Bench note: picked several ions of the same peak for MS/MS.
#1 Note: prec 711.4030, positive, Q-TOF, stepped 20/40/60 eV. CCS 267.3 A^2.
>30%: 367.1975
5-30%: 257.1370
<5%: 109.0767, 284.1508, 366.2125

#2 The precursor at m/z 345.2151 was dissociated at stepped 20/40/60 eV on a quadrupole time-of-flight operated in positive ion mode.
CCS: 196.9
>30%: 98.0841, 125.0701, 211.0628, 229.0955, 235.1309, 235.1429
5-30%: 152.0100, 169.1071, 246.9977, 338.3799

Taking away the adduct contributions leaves 344.2069 from 711.4030 as [2M+Na]+; 344.2078 from 345.2151 as [M+H]+.
Proposed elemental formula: C16H24N8O
Q: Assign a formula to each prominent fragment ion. from the [2M+Na]+ precursor, 367.1975 C16H24N8NaO+, 257.1370 C12H18N4NaO+
SMILES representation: Cc1nn(C)c(C)c1C1C(NCc2nnnn2C2CC2)CC(=O)N1C
